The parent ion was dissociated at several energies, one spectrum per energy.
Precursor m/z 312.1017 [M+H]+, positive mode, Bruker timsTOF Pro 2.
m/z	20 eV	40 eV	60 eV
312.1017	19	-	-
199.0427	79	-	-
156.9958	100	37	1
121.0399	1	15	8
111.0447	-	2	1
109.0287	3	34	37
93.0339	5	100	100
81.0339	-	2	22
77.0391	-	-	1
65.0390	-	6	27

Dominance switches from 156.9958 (C6H5O3S+) to 93.0339 (C6H5O+) across the collision energy range.
fragments	199.0427 C9H11O3S+; 156.9958 C6H5O3S+; 93.0339 C6H5O+; 65.0390 C5H5+
formula	C13H17N3O4S
smiles	CCc1nnc(NS(=O)(=O)c2ccc(OC(C)C)cc2)o1
name	N-(5-ethyl-1,3,4-oxadiazol-2-yl)-4-(propan-2-yloxy)benzene-1-sulfonamide
